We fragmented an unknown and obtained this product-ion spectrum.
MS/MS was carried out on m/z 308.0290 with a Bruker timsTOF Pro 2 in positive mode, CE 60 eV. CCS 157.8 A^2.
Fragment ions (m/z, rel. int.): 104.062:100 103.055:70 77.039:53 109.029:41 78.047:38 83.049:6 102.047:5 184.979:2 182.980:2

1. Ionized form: [M+H]+
2. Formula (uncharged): C14H14BrNO2
3. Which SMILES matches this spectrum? Cc1occc1C(=O)NC(C)c1ccccc1Br
